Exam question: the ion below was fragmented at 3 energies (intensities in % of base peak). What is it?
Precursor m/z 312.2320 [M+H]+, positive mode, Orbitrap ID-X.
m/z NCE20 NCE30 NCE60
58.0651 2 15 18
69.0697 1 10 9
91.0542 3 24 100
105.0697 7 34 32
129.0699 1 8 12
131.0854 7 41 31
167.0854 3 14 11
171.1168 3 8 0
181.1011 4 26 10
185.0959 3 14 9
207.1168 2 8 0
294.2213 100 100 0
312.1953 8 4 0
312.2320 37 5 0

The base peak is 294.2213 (C21H28N+) when the collision energy is low and 91.0542 (C7H7+) when it is high.
Fragment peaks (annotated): 294.2213 C21H28N+, 185.0959 C13H13O+, 181.1011 C14H13+, 131.0854 C10H11+, 129.0699 C10H9+, 105.0697 C8H9+, 91.0542 C7H7+, 58.0651 C3H8N+
Assigned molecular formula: C21H29NO
Translate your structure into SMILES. N(C)(C)CCCC(C)(O)C(Cc1ccccc1)c1ccccc1
